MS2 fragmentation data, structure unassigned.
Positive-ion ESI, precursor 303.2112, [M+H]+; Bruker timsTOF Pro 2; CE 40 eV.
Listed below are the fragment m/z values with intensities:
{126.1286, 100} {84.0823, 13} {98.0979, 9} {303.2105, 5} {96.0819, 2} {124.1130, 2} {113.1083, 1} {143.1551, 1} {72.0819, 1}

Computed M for [M+H]+: 303.2112 - 1.0073 = 302.2039
Formula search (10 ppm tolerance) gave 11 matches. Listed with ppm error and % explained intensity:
C13H24F2N6 +2.9 ppm, 100%
C15H30N2O2S +3.7 ppm, 100%
C12H26N6O3 -9.0 ppm, 100%
Same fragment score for C15H30N2O2S and C13H24F2N6; reported formula C15H30N2O2S (error +3.7 ppm, RDBE 2).
Fragment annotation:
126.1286 C8H16N+, loss of C7H15NO2S
98.0979 C6H12N+, loss of C9H19NO2S
84.0823 C5H10N+, loss of C10H21NO2S; tetrahydropyridinium (piperidine type)
Here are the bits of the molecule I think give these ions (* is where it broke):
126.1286 *C1CCN(CCC)CC1
The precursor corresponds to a C15H30N2O2S species with structure CCCN1CCC(NS(=O)(=O)CC2CCCCC2)CC1.
